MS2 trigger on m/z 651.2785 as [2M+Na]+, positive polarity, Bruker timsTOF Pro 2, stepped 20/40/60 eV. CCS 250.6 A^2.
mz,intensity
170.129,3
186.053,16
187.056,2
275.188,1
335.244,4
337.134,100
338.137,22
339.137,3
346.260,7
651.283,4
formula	C15H20F2N2O3
